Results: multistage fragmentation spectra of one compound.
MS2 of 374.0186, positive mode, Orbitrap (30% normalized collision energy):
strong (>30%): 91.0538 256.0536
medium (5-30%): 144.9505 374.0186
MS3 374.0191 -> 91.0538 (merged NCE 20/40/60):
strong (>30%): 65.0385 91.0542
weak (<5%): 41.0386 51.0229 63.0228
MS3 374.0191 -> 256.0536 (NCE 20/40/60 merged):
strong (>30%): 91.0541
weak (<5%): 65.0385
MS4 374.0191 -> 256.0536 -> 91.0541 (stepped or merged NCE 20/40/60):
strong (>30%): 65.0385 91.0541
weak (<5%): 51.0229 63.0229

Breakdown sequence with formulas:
C17H13ClN3OS2+ -(C10H6ClN3OS2)-> C7H7+
C17H13ClN3OS2+ -(C4H3ClS)-> C13H10N3OS+ -(C6H3N3OS)-> C7H7+
Q: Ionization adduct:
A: [M+H]+
Q: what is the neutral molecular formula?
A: C17H12ClN3OS2
Q: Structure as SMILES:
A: N#Cc1c(NCc2ccccc2)sc(C(=O)c2ccc(Cl)s2)c1N
